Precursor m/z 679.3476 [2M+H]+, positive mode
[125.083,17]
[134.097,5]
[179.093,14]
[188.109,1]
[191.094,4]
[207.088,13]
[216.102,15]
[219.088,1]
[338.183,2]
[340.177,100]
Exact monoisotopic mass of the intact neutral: 339.1695. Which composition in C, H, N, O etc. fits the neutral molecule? C18H21N5O2. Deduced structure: CCc1ccccc1N1CC(C(=O)N2CCCn3ncnc32)CC1=O. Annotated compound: 1-(2-ethylphenyl)-4-{4H,5H,6H,7H-[1,2,4]triazolo[1,5-a]pyrimidine-4-carbonyl}pyrrolidin-2-one. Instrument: Bruker timsTOF Pro 2. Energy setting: 20/40/60 eV combined. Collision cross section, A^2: 269.0.
